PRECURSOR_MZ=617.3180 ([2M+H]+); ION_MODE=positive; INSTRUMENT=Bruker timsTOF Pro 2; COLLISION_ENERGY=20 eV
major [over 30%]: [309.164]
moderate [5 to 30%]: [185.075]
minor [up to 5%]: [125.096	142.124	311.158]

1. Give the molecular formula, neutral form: C16H24N2O2S
2. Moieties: urea, thiophene
3. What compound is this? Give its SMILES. C1CC1C1CC(NC(=O)NCC(C)c2ccsc2)CCO1
4. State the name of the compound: 1-(2-cyclopropyloxan-4-yl)-3-[2-(thiophen-3-yl)propyl]urea
